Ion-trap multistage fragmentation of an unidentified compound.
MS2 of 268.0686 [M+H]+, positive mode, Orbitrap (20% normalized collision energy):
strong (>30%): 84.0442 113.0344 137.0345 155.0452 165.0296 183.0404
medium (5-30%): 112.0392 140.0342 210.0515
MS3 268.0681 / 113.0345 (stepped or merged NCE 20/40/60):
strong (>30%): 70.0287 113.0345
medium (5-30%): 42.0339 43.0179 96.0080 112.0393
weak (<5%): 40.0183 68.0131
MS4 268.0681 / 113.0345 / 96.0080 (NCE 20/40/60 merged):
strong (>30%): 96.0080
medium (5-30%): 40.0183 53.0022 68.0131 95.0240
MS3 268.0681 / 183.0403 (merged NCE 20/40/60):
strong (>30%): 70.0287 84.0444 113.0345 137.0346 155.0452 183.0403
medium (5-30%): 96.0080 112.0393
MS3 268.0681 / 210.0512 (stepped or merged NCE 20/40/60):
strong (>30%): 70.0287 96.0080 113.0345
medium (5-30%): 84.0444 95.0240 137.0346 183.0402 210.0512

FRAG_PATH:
C9H10N5O5+, minus C5H5N3O3 gives C4H5N2O2+, minus H3N gives C4H2NO2+
C9H10N5O5+, minus C2H3N3O gives C7H7N2O4+
C9H10N5O5+, minus CH2N2O gives C8H8N3O4+
{"formula": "C9H9N5O5", "smiles": "[N-]=[N+]=NC1(CO)OC2C(Oc3nc(=O)ccn32)C1O"}
